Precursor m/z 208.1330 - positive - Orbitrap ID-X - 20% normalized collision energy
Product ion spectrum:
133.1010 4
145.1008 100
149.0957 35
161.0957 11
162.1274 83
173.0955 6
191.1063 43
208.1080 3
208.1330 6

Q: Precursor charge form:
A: [M+H]+
Q: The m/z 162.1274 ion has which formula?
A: C11H16N+
Q: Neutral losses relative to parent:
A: H3N (ammonia) to 191.1063, CH2O2 (formic acid (or H2O + CO)) to 162.1274
Q: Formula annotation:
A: C12H17NO2
Q: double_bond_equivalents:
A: 5
Q: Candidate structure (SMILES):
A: Cc1cc(C)c(CC(N)C(=O)O)c(C)c1
Q: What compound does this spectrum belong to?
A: 2-Amino-3-(2,4,6-trimethylphenyl)propanoic acid
Q: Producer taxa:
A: Mus musculus
